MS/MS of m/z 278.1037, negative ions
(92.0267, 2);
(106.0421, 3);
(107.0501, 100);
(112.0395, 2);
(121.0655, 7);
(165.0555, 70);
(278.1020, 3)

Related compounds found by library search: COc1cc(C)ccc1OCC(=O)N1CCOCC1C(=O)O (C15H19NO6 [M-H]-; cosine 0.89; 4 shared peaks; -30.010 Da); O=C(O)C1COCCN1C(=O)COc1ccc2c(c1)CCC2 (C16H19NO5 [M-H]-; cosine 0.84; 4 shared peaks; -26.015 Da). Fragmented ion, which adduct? [M-H]-. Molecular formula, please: C14H17NO5. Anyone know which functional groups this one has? carboxylic acid, amide, benzene ring, morpholine. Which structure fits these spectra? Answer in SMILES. Cc1cccc(OCC(=O)N2CCOCC2C(=O)O)c1. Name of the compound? 4-[2-(3-methylphenoxy)acetyl]morpholine-3-carboxylic acid. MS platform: Bruker timsTOF Pro 2. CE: stepped 20/40/60 eV. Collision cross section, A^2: 238.7.
